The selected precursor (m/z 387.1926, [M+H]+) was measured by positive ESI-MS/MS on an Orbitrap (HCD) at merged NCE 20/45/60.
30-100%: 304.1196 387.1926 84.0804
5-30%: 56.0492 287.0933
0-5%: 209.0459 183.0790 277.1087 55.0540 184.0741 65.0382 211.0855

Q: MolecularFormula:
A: C22H22N6O
Q: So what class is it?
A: Benzene and substituted derivatives / Diphenylethers
Q: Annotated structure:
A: Nc1ncnc2c1c(-c1ccc(Oc3ccccc3)cc1)nn2C1CCCNC1
Q: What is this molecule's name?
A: Btk inhibitor 1
